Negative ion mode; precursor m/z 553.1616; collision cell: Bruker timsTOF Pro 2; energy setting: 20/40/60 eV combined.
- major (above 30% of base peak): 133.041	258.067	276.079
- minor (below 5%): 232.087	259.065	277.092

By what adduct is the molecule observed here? [2M-H]-
Give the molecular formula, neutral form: C16H11N3O2
What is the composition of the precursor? C32H21N6O4-
Best-matching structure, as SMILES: N#Cc1ccc(O)c(NC(=O)c2cccc3cc[nH]c23)c1
